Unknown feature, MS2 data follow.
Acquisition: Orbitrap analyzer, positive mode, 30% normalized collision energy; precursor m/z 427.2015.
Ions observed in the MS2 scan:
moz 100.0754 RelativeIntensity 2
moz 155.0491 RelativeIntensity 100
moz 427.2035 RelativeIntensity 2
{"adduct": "[M+H]+", "formula": "C27H26N2O3", "smiles": "Cc1c(C(=O)c2cccc3ccccc23)c2cccc3c2n1C(CN1CCOCC1)CO3"}
